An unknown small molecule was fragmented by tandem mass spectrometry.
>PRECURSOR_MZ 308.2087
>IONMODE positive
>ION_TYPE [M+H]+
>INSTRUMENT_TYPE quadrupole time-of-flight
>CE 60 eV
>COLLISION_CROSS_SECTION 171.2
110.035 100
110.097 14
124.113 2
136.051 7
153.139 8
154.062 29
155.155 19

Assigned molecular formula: C15H25N5O2
Substructure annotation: amide, alcohol, tertiary amine, aniline nitrogen, pyrrolidine, pyrazole
Please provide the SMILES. CN1CC2(C)CN(C(=O)c3cnn(CCO)c3N)CC2(C)C1
What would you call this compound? 2-(4-{3a,5,6a-trimethyl-octahydropyrrolo[3,4-c]pyrrole-2-carbonyl}-5-amino-1H-pyrazol-1-yl)ethan-1-ol
